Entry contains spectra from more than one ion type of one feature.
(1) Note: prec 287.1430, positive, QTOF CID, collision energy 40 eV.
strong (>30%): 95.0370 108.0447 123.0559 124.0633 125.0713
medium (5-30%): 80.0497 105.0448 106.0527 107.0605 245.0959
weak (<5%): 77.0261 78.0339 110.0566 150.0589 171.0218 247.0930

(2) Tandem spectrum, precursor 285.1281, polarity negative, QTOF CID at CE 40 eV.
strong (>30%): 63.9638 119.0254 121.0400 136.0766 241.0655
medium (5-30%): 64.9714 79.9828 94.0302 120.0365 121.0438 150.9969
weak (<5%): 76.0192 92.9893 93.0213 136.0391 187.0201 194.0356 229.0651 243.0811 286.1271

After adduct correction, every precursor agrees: 286.1357 from 287.1430 as [M+H]+, 286.1354 from 285.1281 as [M-H]-.
Formula: C13H22N2O3S
Fragments: from the [M+H]+ precursor, 125.0713 C6H9N2O+, 124.0633 C6H8N2O+, 123.0559 C6H7N2O+, 108.0447 C6H6NO+, 95.0370 C5H5NO+
Smiles: CCCCS(=O)(=O)NCc1ccc(OC(C)C)nc1
